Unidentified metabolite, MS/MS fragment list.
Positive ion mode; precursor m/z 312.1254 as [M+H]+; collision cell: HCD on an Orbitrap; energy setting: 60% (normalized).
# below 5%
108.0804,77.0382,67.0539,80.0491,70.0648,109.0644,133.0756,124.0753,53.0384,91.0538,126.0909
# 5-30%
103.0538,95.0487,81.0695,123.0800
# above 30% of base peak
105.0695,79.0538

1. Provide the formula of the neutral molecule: C15H21NO4S
2. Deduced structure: N1(S(=O)(=O)c2cc(C)ccc2C)CCCC1CCC(=O)O
